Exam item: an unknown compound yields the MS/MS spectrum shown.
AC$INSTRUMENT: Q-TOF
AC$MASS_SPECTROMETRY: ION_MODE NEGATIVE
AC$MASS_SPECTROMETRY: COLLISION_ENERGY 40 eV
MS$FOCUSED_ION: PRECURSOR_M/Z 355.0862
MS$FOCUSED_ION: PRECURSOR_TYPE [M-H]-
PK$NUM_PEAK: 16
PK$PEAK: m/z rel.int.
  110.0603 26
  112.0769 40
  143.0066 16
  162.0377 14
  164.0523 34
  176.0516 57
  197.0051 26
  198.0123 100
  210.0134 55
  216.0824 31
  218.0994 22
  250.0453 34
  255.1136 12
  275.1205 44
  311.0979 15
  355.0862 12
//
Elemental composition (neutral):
C16H18ClFN2O4
Structure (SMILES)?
CNC(=O)C1CCC(C(=O)O)N(C(=O)c2cc(C)c(F)cc2Cl)C1
